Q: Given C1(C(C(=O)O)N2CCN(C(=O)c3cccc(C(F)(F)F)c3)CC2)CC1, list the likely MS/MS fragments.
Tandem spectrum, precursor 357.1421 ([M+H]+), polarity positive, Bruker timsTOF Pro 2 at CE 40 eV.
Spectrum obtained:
m/z	rel. int.
311.138	0.05
259.106	0.10
242.079	0.16
216.063	0.13
173.021	1.00
145.026	0.11
81.034	0.02
